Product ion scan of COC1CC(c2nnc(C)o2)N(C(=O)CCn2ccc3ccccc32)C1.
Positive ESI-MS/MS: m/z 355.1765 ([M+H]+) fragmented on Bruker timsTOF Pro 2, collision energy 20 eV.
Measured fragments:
**over 30%** 100.077,184.109,355.177
**5 to 30%** 130.066,172.077,238.119,239.119,271.145
**up to 5%** 196.109
